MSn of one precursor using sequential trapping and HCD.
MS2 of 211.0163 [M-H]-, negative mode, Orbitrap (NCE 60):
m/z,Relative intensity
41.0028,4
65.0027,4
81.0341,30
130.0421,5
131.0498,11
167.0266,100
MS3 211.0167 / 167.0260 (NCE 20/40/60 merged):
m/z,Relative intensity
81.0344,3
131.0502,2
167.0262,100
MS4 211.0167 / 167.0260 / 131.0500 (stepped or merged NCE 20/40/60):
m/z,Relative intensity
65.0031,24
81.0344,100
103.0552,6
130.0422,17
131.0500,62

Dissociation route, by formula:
C10H8ClO3-, minus CO2 gives C9H8ClO-, minus ClH gives C9H7O-
{"formula": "C10H9ClO3", "smiles": "O=C(O)C1COc2ccc(Cl)cc2C1"}
